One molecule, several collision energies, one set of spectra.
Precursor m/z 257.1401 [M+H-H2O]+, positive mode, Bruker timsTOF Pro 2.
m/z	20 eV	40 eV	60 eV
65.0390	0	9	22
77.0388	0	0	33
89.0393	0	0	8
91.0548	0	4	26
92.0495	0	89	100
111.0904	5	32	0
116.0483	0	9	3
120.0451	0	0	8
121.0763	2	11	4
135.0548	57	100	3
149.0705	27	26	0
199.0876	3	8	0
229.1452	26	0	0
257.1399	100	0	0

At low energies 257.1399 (C14H17N4O+) dominates the spectrum; 92.0495 (C6H6N+) does so at high energies.
formula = C14H18N4O2
smiles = Cn1nc(C)c(OCC(=O)Nc2cccc(C)n2)c1C
